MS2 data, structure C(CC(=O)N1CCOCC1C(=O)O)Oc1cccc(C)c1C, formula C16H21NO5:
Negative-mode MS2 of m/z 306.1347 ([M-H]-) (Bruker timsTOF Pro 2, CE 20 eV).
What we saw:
strong (>30%): 121.0663 [C8H9O-] 184.0623 [C8H10NO4-]
medium (5-30%): 71.0154 [C3H3O2-] 106.0427 [C7H6O-] 184.0565
Ion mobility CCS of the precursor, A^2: 177.5
